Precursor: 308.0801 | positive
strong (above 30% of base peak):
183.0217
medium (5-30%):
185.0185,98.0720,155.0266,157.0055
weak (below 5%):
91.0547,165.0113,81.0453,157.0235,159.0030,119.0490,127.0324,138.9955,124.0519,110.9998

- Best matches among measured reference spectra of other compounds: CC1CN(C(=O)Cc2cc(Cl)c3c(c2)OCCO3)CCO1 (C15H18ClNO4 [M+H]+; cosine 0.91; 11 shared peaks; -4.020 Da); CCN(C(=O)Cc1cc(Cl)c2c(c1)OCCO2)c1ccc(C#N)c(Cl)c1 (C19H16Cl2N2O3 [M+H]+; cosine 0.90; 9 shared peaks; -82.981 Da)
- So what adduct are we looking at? [M+H]+
- Mass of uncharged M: 307.0724
- Possible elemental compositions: C14H14ClN3O3 (+1.5 ppm), C8H18FNO8S (-2.9 ppm), C15H17NO2S2 (+9.0 ppm); 60 CHNOPSFCl formulas within 10 ppm
- Neutral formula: C14H14ClN3O3
- functional_groups: amide; benzene ring; pyrazole; aryl chloride
- Structure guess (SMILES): Cn1ccc(NC(=O)Cc2cc(Cl)c3c(c2)OCCO3)n1
- MS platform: Bruker timsTOF Pro 2
- CE: 40 eV
- CCS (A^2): 172.9
